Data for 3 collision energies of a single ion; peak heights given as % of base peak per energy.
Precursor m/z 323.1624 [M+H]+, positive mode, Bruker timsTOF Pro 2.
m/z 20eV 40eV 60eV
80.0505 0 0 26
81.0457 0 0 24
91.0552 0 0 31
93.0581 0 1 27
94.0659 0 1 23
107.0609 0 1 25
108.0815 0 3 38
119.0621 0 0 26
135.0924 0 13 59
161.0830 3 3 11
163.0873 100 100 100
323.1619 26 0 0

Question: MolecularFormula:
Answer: C17H18N6O
Question: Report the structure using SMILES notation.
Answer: O=C(Nc1cccc(-c2nnc[nH]2)c1)c1n[nH]c2c1CCCCC2
